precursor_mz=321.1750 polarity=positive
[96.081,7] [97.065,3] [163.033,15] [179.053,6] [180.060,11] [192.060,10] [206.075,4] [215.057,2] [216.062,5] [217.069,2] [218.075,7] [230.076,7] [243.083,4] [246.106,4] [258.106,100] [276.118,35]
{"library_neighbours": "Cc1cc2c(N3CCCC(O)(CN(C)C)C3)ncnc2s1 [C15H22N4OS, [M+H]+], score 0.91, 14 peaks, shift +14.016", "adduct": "[M+H]+", "neutral_mass": "320.1671", "formula": "C16H24N4OS", "precursor_ion": "C16H25N4OS+", "neutral_losses": "C2H7N (dimethylamine or ethylamine) to 276.118", "smiles": "Cc1sc2ncnc(N3CCCC(O)(CN(C)C)C3)c2c1C", "name": "3-[(dimethylamino)methyl]-1-{5,6-dimethylthieno[2,3-d]pyrimidin-4-yl}piperidin-3-ol", "instrument": "Bruker timsTOF Pro 2", "collision_energy": "40 eV", "ccs": "174.3"}
